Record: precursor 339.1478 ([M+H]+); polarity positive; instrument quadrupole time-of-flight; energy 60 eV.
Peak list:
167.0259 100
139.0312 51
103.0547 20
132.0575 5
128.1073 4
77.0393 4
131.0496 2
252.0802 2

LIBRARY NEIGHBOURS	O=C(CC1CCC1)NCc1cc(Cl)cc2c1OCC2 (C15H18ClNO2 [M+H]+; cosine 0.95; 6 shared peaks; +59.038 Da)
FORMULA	C17H23ClN2O3
SMILES	CC(CN1CCOCC1)NC(=O)Cc1cc(Cl)cc2c1OCC2
NAME	2-(5-chloro-2,3-dihydro-1-benzofuran-7-yl)-N-[1-(morpholin-4-yl)propan-2-yl]acetamide
